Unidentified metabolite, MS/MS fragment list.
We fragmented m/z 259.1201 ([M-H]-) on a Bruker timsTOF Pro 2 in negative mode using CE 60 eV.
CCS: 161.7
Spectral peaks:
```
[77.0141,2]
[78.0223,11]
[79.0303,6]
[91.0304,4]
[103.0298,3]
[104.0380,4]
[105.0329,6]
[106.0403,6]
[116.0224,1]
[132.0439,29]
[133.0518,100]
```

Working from [M-H]-: M = 259.1201 + 1.0073 = 260.1274 Da.
Of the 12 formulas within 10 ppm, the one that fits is C13H16N4O2 (+0.2 ppm, RDBE 8).
Explained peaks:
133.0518 C6H5N4-, loss of C7H10O2
105.0329 C7H5O-, loss of C6H10N4O
103.0298 C6H3N2-, loss of C7H12N2O2
Rough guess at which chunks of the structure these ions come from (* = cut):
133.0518 *Nc1ccc2nncn2c1
Confirmed: CC(O)(C(=O)Nc1ccc2nncn2c1)C1CCC1 (C13H16N4O2).
